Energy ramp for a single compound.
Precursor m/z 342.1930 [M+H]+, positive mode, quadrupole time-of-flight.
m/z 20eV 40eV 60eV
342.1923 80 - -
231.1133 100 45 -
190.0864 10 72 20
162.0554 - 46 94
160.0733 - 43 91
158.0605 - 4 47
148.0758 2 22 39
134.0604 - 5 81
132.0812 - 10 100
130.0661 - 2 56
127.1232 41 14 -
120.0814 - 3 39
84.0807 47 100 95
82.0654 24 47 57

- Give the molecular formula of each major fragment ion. 162.0554 C9H8NO2+, 158.0605 C10H8NO+, 148.0758 C9H10NO+, 134.0604 C8H8NO+, 132.0812 C9H10N+, 130.0661 C9H8N+, 120.0814 C8H10N+, 84.0807 C5H10N+
- Suggest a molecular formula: C18H23N5O2
- Please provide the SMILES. Cc1c(C(=O)Nc2ccc3c(c2)CCCO3)nnn1C1CCNCC1
